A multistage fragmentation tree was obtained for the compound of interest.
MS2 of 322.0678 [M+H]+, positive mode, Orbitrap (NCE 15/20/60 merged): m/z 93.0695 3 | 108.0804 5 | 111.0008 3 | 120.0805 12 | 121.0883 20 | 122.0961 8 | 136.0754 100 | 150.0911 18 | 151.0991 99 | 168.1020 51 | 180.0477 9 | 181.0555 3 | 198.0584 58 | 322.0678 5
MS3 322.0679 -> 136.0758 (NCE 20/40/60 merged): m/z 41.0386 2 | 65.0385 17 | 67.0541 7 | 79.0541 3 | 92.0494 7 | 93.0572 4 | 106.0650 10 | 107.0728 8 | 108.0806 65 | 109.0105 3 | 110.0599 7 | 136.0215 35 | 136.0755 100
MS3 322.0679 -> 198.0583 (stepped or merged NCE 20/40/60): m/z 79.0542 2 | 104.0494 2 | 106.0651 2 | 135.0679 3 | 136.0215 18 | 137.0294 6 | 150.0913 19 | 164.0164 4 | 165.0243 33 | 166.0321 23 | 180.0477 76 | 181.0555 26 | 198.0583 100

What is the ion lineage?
C14H16N3O2S2+ -(C6H6N2OS2)-> C8H10NO+
C14H16N3O2S2+ -(C5H4N2S)-> C9H12NO2S+
Formula: C14H15N3O2S2
Smiles: c1(C)cnc(C[S+]([O-])c2nc3sccc3[nH]2)c(C)c1OC
